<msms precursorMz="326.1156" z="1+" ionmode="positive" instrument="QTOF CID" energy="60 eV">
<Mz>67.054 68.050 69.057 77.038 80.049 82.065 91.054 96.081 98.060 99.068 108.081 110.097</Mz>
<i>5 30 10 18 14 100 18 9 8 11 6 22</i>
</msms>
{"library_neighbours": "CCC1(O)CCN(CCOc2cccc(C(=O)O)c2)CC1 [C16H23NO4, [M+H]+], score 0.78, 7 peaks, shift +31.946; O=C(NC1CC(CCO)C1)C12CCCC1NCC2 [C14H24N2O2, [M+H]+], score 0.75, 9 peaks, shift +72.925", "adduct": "[M+H]+", "formula": "C16H20ClNO4", "groups": "carboxylic acid, alcohol, tertiary amine, benzene ring, piperidine, pyrrolidine, aryl chloride", "smiles": "OC1CC2CCC(C1)N2CCOc1ccc(C(=O)O)cc1Cl"}
